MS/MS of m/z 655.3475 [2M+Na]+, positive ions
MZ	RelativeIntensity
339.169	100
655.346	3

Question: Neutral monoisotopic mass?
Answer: 316.1787
Question: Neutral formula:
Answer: C18H24N2O3
Question: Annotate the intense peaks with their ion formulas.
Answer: 339.169 C18H24N2NaO3+
Question: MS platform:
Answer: Bruker timsTOF Pro 2
Question: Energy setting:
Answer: 20 eV
Question: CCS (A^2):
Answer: 257.7
